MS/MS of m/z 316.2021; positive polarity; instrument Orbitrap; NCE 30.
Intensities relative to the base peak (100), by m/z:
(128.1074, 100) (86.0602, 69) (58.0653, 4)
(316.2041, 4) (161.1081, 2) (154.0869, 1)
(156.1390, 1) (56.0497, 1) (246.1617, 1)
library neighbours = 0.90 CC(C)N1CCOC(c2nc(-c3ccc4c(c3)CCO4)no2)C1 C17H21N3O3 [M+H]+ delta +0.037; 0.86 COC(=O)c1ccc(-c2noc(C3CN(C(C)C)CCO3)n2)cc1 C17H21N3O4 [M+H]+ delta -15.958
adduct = [M+H]+
neutral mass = 315.1947
formula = C18H25N3O2
precursor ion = C18H26N3O2+
fragments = 128.1074 C7H14NO+, 86.0602 C4H8NO+, 58.0653 C3H8N+
smiles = c1cc(-c2noc(C3CN(C(C)C)CCO3)n2)ccc1C(C)C
